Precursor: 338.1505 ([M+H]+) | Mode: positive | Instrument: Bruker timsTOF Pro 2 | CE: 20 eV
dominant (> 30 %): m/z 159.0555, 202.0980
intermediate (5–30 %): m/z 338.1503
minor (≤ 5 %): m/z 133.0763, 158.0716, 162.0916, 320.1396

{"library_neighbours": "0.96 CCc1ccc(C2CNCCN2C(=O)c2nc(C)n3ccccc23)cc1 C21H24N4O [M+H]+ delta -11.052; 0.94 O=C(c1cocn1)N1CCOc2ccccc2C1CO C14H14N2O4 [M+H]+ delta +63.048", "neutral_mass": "337.1426", "formula": "C19H19N3O3", "fragments": "320.1396 C19H18N3O2+; 202.0980 C11H12N3O+; 159.0555 C9H7N2O+", "rdbe": "12", "groups": "amide; alcohol; benzene ring; pyrazole", "name": "[4-(1-methyl-1H-indazole-3-carbonyl)-2,3,4,5-tetrahydro-1,4-benzoxazepin-5-yl]methanol", "smiles": "Cn1nc(C(=O)N2CCOc3ccccc3C2CO)c2ccccc21"}
